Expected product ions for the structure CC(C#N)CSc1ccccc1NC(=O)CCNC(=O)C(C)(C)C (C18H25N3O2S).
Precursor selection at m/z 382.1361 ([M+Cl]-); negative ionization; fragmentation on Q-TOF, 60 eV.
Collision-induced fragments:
100.0769 6 C5H10NO-
124.0223 100 C6H6NS-
148.0170 4
148.0233 16 C8H6NS-
148.0324 2
149.0278 11
Ion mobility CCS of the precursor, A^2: 190.9
